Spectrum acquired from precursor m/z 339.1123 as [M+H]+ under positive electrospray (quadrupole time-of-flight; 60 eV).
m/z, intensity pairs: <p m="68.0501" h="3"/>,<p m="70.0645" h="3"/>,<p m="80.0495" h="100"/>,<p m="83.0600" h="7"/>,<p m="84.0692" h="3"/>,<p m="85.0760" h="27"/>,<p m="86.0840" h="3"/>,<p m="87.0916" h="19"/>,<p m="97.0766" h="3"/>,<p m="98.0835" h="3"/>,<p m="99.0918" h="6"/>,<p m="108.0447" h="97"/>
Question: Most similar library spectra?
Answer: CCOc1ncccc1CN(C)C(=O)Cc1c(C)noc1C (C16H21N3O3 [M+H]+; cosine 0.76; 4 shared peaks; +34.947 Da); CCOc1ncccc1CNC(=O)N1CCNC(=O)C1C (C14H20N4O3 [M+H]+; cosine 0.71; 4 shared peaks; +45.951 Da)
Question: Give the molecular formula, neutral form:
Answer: C14H18N4O4S
Question: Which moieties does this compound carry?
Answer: tertiary amine; sulfonamide; pyridine; piperazine
Question: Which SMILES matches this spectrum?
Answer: O=S(=O)(Cc1ccon1)N1CCN(Cc2ncccc2O)CC1
